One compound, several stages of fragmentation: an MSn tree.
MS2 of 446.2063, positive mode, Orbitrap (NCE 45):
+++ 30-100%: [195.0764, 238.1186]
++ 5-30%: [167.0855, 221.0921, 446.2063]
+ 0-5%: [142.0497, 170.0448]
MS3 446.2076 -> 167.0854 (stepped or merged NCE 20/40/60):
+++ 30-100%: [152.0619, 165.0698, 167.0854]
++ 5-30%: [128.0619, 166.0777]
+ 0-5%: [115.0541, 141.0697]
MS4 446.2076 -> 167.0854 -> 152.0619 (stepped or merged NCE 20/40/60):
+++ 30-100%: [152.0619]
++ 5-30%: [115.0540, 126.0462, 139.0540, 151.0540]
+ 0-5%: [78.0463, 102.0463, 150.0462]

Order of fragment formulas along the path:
C26H28N3O4+ -(C13H17N3O4)-> C13H11+ -(CH3)-> C12H8+
{"adduct": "[M+H]+", "formula": "C26H27N3O4", "smiles": "COc1cn2c(cc1=O)C(=O)N(CCNC(=O)CC(c1ccccc1)c1ccccc1)CC2"}
